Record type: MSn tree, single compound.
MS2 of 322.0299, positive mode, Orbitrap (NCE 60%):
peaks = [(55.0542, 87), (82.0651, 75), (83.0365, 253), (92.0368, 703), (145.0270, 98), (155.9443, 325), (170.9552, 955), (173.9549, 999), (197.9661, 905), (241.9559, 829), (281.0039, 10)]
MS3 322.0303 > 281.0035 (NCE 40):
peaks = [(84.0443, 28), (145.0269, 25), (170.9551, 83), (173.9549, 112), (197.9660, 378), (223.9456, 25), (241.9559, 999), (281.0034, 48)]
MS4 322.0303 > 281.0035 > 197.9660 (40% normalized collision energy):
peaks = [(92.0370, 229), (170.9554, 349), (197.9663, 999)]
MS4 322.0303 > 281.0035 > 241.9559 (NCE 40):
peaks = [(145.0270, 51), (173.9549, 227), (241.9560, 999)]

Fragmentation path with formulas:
C12H13BrN5O+ -(C2H3N)-> C10H10BrN4O+ -(C4H5NO)-> C6H5BrN3+
ADDUCT: [M+H]+
FORMULA: C12H12BrN5O
SMILES: CCC(CC#N)NC(=O)c1nnc2ccc(Br)cn12
